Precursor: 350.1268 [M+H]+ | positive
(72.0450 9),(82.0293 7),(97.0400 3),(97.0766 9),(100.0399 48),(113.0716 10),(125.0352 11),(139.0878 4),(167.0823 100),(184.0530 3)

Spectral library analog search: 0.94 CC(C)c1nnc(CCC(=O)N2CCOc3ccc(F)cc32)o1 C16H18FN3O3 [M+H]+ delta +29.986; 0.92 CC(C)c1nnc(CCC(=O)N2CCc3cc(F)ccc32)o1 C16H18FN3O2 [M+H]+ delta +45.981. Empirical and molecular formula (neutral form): C17H20ClN3O3. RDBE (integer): 9. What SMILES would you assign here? CC1CN(C(=O)CCc2nnc(C(C)C)o2)c2cccc(Cl)c2O1. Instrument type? Bruker timsTOF Pro 2. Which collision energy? 40 eV. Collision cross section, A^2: 186.8.
